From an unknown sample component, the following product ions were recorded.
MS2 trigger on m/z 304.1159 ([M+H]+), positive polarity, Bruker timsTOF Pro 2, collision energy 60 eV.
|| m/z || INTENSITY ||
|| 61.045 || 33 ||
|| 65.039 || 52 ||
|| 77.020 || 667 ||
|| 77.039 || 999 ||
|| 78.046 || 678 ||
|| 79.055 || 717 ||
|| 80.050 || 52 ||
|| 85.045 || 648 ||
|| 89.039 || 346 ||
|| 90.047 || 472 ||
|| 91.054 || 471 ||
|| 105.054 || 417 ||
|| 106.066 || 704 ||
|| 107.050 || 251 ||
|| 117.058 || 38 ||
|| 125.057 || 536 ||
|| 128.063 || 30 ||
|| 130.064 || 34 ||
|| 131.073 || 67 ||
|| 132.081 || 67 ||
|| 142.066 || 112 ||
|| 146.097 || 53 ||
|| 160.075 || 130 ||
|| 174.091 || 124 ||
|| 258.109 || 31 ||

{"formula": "C14H16F3NO3", "smiles": "CC(C)(CC(F)(F)F)C(=O)Nc1cccc(CC(=O)O)c1"}
